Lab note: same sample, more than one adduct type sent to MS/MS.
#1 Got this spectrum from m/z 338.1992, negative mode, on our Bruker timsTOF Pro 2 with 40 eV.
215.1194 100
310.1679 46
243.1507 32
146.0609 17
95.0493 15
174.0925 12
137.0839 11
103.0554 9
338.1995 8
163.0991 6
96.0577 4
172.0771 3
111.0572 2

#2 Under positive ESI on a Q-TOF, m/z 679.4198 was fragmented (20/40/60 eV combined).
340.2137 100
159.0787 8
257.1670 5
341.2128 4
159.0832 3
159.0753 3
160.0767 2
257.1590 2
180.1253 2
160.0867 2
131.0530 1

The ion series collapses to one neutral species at 339.2065 from 338.1992 as [M-H]-; 339.2063 from 679.4198 as [2M+H]+.
Question: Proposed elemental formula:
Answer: C19H25N5O
Question: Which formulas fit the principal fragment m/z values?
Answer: from the [M-H]- precursor, 310.1679 C17H20N5O-, 243.1507 C15H19N2O-, 215.1194 C13H15N2O-, 174.0925 C11H12NO-, 146.0609 C9H8NO-
Question: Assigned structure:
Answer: Cc1nc(CN2CCN(C(=O)c3ccc(C4CCC4)cc3)CC2)n[nH]1
